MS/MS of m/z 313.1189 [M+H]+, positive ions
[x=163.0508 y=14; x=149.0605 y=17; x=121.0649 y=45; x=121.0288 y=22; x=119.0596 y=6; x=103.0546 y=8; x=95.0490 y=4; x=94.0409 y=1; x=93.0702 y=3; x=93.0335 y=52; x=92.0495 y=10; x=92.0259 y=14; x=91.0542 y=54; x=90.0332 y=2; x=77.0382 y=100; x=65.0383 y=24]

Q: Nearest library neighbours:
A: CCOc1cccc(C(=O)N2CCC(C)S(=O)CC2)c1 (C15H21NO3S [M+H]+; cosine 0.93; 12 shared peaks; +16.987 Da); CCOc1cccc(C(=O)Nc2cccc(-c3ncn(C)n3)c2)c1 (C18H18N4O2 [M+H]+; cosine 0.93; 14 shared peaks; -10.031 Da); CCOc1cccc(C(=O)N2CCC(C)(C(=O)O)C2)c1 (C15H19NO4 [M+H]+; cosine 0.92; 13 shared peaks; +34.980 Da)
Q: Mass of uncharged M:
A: 312.1110
Q: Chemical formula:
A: C17H16N2O4
Q: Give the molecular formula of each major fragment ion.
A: 121.0649 C8H9O+, 93.0335 C6H5O+, 91.0542 C7H7+, 77.0382 C6H5+, 65.0383 C5H5+
Q: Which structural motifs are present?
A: amide; benzene ring
Q: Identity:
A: 3-ethoxy-N-(3-methyl-2-oxo-2,3-dihydro-1,3-benzoxazol-6-yl)benzamide
Q: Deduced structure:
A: c1c(OCC)cccc1C(=O)Nc1ccc2c(c1)oc(=O)n2C
Q: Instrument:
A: Bruker timsTOF Pro 2
Q: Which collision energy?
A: 60 eV
Q: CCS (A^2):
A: 179.9
